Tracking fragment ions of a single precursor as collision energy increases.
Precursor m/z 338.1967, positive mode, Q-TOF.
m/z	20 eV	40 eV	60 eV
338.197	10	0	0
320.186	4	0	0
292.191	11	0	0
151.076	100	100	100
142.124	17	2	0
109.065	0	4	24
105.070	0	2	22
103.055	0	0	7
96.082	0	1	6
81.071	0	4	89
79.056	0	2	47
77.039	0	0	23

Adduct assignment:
[M+H]+
Write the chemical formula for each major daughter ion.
292.191 C17H26NO3+; 151.076 C9H11O2+; 142.124 C8H16NO+; 109.065 C7H9O+; 105.070 C8H9+; 81.071 C6H9+; 79.056 C6H7+; 77.039 C6H5+
Molecular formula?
C18H27NO5
In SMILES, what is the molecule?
CCOC1CC(NC(=O)c2cc(C(C)C)oc2C)(C(=O)O)C1(C)C
